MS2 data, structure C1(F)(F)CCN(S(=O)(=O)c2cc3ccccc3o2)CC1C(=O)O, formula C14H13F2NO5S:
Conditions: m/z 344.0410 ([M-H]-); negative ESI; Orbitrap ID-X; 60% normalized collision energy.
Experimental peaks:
63.9620 13 O2S-
64.9698 26 HO2S-
77.9651 5 NO2S-
82.9604 4
93.0342 3
98.0408 3 C5H5FN-
117.0342 100 C8H5O-
119.0499 5 C8H7O-
131.0373 27
141.0706 4
167.0498 4
169.0655 30
180.9961 2 C8H5O3S-
196.0070 4 C8H6NO3S-
